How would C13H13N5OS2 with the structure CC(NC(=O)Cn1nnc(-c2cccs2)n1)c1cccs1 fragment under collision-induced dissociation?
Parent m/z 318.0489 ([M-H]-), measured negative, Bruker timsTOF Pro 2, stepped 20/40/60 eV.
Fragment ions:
74.005	7
80.980	4
82.997	55
94.996	20
107.992	100
110.008	14
123.002	25
151.009	29
165.024	69
CCS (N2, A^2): 175.7
